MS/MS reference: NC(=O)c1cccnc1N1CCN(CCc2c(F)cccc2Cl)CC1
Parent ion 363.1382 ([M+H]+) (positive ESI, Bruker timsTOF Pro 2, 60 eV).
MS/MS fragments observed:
strong (>30%): 101.040 119.061 121.045 137.016 147.056 157.022
medium (5-30%): 78.035 92.050 102.047 106.029 122.053 131.061 133.077 145.077 146.072 161.072
CCS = 178.9
